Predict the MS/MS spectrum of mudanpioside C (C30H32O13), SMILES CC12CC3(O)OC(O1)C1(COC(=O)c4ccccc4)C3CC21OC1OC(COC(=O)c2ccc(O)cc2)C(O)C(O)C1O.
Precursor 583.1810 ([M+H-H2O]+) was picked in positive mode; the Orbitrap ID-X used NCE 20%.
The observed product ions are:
85.029 ... 4 <C4H5O2+>; 97.029 ... 3 <C5H5O2+>; 121.029 ... 100 <C7H5O2+>; 127.039 ... 6 <C6H7O3+>; 139.040 ... 29 <C7H7O3+>; 145.050 ... 5 <C6H9O4+>; 151.076 ... 8 <C9H11O2+>; 161.060 ... 4 <C10H9O2+>; 179.071 ... 23 <C10H11O3+>; 265.072 ... 34 <C13H13O6+>; 283.083 ... 32 <C13H15O7+>
